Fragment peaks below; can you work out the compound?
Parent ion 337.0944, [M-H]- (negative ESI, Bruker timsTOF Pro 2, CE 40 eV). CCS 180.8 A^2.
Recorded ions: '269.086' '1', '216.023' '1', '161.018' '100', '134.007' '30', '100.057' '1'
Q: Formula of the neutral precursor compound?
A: C15H16F2N4OS
Q: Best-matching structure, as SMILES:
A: FC(F)C1CCCN1C(=O)NCc1nc(-c2ccncc2)cs1
